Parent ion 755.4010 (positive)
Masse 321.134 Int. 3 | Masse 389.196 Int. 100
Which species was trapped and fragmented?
[2M+Na]+
What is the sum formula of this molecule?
C21H26N4O2
RDBE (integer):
11
Functional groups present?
amide, lactam, benzene ring, pyrazole
Compound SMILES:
Cc1c(C(=O)NCCN2CCc3ccccc3C2=O)cnn1C1CCCC1
MS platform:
Bruker timsTOF Pro 2
Energy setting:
60 eV
Collision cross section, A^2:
286.4
